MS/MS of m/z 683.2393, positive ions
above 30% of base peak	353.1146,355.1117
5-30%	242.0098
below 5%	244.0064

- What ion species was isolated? [2M+Na]+
- Formula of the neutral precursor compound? C17H19ClN4O
- Label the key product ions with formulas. 242.0098 C10H6ClN3NaO+
- List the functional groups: urea, benzene ring, pyrrolidine, pyrazole, aryl chloride
- What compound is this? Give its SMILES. c1ccc(Cl)c(-n2ccc(NC(=O)N3CC4CCCC4C3)n2)c1
- Which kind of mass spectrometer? Bruker timsTOF Pro 2
- Collision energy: stepped 20/40/60 eV
- CCS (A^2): 253.3
